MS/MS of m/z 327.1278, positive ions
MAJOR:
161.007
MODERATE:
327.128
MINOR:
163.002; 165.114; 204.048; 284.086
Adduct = [M+H]+
Formula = C17H18N4OS
Groups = amide; benzene ring; piperazine; thiophene; pyrazole
Smiles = Cn1cc(N2CCN(C(=O)c3cc4ccccc4s3)CC2)cn1
Instrument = Bruker timsTOF Pro 2
Collision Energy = 20 eV
Ccs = 183.5
